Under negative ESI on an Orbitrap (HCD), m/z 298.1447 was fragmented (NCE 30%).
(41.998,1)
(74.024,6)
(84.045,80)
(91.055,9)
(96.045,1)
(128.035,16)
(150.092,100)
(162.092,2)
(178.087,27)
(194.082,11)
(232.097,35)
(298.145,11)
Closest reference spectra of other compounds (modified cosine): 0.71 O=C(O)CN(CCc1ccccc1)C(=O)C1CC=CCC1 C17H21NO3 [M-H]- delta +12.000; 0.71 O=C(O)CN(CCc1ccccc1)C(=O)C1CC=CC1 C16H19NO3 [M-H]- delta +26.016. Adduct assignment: [M-H]-. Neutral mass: 299.1521. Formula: C18H21NO3. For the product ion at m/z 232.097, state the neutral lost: C5H6. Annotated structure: O=C(O)CN(CCc1ccccc1)C(=O)C1CC2C=CC1C2. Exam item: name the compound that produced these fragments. 2-(1-{bicyclo[2.2.1]hept-5-en-2-yl}-N-(2-phenylethyl)formamido)acetic acid.
